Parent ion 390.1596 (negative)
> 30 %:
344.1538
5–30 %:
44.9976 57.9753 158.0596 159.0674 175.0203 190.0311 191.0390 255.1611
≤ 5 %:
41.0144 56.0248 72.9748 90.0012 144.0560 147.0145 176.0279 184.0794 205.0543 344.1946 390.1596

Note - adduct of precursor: [M+HCOO]-
Formulas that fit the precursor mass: C15H25FN3O3P (-1.0 ppm), C16H25ClFN3O2 (-1.6 ppm), C17H23N5OS (-2.7 ppm), C9H25ClFN9S (-3.5 ppm); 23 CHNOPSFCl formulas within 5 ppm
Top-ranked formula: C17H23N5OS
Annotate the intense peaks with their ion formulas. 344.1538 C17H22N5OS-; 191.0390 C8H7N4S-; 184.0794 C9H14NOS-; 159.0674 C8H7N4-; 57.9753 CNS-
Groups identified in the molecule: amide; thioether; benzene ring
Elucidated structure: CC1CCCCC1NC(=O)CSc1nnc(-c2ccccc2)n1N
Instrument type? Orbitrap ID-X, MSn scans merged into one pseudo-MS2
Energy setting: NCE 15/20/40/60 merged
